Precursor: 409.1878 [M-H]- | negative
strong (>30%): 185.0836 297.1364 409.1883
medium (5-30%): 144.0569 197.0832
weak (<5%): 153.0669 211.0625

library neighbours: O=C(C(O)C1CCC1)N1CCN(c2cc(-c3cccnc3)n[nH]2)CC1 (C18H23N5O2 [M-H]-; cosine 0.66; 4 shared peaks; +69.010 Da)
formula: C22H26N4O4
fragments: 297.1364 C16H17N4O2-, 197.0832 C11H9N4-, 185.0836 C10H9N4-
groups: amide, benzene ring, pyrimidine
name: N-[6-(oxane-3-amido)-2-phenylpyrimidin-4-yl]oxane-3-carboxamide
smiles: O=C(Nc1cc(NC(=O)C2CCCOC2)nc(-c2ccccc2)n1)C1CCCOC1
instrument: Bruker timsTOF Pro 2
collision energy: stepped 20/40/60 eV
ccs: 209.7
